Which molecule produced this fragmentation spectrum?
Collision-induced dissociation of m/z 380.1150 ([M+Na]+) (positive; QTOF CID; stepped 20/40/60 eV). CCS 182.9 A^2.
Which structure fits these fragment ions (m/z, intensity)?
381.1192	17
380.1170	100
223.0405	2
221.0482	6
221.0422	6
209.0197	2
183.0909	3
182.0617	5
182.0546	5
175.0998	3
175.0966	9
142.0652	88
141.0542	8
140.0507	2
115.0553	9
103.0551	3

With [M+Na]+ as the ion type, we get M = 380.1150 - 22.9892 = 357.1258.
Tolerance 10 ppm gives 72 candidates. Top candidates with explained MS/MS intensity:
C17H19N5O2S -0.5 ppm, 90%
C15H13F2N9 -1.2 ppm, 90%
C18H20N3O3P +4.3 ppm, 90%
C17H19N5O2S and C15H13F2N9 explain the fragments about equally well. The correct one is C17H19N5O2S (-0.5 ppm, RDBE 11).
Main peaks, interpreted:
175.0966 C7H12N4Na+, loss of C10H7NO2S
142.0652 C10H8N+, loss of C7H11N4NaO2S
The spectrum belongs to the C17H19N5O2S compound Cc1nc2n(n1)CCCC2NS(=O)(=O)Cc1cccc2cccnc12.
Stereochemical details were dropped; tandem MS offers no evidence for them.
